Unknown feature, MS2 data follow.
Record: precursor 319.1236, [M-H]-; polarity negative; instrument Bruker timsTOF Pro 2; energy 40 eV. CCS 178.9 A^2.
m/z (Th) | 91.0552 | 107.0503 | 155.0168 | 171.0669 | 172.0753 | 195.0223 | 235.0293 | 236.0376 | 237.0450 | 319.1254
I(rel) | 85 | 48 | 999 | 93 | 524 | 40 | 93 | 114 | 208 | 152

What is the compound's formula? C15H20N4O2S
Canonical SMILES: Cc1cccc(S(=O)(=O)Nc2ncn(C3CCCCC3)n2)c1
